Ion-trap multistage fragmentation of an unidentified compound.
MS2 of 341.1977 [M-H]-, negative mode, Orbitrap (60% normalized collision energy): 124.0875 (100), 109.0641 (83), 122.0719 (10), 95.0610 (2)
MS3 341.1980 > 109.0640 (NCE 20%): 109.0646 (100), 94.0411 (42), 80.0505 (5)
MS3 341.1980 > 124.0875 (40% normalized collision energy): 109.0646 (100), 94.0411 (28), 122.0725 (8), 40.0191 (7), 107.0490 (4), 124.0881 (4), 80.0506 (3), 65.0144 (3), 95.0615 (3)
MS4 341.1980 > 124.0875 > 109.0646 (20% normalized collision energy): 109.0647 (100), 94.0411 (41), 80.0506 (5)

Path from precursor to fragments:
C19H25N4O2- -(C14H18NO2)-> C5H7N3-
C19H25N4O2- -(C13H15NO2)-> C6H10N3- -(CH3)-> C5H7N3-
FORMULA: C19H26N4O2
SMILES: CCc1cc(NC(=O)N2CCCC2Cc2cccc(OC)c2)n(C)n1
